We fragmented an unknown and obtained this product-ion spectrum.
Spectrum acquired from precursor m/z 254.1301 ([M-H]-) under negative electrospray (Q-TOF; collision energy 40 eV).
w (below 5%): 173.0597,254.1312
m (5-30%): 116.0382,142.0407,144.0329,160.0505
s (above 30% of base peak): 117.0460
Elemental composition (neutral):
C15H17N3O
Any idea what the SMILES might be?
O=C(NCC1(C2CC2)CC1)c1c[nH]c2cccnc12
